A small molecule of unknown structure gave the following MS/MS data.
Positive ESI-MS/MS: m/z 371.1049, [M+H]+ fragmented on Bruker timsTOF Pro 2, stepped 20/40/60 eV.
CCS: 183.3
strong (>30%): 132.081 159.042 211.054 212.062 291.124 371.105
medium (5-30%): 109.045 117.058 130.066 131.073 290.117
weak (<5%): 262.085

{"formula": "C17H17F3N2O2S", "smiles": "NS(=O)(=O)c1ccc2c(c1)N(Cc1ccc(C(F)(F)F)cc1)CCC2"}
